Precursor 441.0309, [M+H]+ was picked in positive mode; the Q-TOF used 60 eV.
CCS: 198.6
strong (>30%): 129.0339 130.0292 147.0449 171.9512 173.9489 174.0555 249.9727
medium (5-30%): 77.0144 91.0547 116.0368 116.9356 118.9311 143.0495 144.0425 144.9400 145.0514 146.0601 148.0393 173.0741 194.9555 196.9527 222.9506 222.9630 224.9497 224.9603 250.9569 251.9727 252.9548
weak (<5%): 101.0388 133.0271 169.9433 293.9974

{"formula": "C18H13BrN6O3", "precursor_ion": "C18H14BrN6O3+", "fragments": "249.9727 C8H5BrN5+; 222.9630 C7H4BrN4+; 174.0555 C10H8NO2+; 130.0292 C8H4NO+; 129.0339 C9H5O+", "groups": "amide; imide; benzene ring; pyrazole; aryl bromide", "smiles": "C(=O)(NCCN1C(=O)c2ccccc2C1=O)c1ccc(-n2cc(Br)cn2)nn1"}
